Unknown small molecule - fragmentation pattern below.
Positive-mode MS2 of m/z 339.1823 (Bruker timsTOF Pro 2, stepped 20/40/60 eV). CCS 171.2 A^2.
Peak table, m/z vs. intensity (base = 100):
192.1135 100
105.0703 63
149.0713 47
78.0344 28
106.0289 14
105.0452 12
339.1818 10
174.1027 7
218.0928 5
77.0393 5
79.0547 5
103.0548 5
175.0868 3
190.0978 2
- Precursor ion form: [M+H]+
- Molecular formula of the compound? C19H22N4O2
- Which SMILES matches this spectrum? Cc1ccccc1CNC(=O)N1CCN(C(=O)c2ccccn2)CC1
